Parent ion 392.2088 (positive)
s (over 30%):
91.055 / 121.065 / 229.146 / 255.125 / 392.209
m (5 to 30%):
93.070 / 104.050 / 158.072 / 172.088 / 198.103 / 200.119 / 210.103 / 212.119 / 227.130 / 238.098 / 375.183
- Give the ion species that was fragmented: [M+H]+
- What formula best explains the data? C22H25N5O2
- Note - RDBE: 13
- Functional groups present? methoxy; urea; benzene ring; piperidine
- Structure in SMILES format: COc1ccccc1CNC(=O)N1CCCC(c2n[nH]c(-c3ccccc3)n2)C1
- Instrument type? Bruker timsTOF Pro 2
- Which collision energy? 20/40/60 eV combined
- CCS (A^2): 189.5
